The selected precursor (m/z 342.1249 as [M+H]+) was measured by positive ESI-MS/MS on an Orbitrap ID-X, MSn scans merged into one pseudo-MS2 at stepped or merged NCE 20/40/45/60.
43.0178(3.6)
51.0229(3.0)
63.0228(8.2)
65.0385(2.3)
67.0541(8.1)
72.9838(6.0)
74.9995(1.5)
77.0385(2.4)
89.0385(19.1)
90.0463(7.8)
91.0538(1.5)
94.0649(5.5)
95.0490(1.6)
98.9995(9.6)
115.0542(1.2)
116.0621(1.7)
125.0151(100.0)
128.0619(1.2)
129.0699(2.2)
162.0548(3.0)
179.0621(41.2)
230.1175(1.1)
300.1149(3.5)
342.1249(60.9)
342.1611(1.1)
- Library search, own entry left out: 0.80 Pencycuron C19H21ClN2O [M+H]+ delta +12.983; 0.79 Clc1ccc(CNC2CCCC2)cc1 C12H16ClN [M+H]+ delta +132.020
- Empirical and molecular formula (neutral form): C20H20ClNO2
- The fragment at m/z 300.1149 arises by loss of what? C2H2O
- Notable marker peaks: 125.0151 = chlorobenzyl, 77.0385 = phenyl
- What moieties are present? amide, ketone, benzene ring, aryl chloride
- Which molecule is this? N-(3-acetylphenyl)-1-(4-chlorophenyl)cyclopentanecarboxamide
- Tentative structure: CC(=O)c1cccc(NC(=O)C2(c3ccc(Cl)cc3)CCCC2)c1
